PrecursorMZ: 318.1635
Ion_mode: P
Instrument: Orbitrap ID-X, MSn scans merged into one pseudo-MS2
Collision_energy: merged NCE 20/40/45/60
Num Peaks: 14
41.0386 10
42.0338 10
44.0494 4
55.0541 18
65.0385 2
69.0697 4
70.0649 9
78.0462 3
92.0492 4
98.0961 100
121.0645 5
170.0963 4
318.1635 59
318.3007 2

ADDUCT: [M+H]+
FORMULA: C17H23N3OS
FRAGMENTS: 98.0961 C6H12N+, 70.0649 C4H8N+, 55.0541 C4H7+, 42.0338 C2H4N+, 41.0386 C3H5+
SMILES: N#Cc1c(NC(=O)CN2CCCCC2)sc2c1CCCCC2
